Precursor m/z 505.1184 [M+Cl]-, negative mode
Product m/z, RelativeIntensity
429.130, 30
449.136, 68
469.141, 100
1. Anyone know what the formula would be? C23H21F3N6S
2. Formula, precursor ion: C23H21ClF3N6S-
3. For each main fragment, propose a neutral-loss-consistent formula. 469.141 C23H20F3N6S-; 449.136 C23H19F2N6S-; 429.130 C23H18FN6S-
4. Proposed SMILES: N#Cc1cc2cc(CN3CCC(Nc4ncnc5sc(CC(F)(F)F)cc45)CC3)ccc2[nH]1
5. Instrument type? Orbitrap ID-X
6. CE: NCE 15%
